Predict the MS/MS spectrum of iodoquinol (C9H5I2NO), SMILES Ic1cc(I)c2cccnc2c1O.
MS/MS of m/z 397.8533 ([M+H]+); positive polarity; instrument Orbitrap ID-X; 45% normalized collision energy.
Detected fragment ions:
**>30%** 144.044 [C9H6NO+],270.948 [C9H6INO+]
**<5%** 397.853 [C9H6I2NO+],242.953 [C8H6IN+]
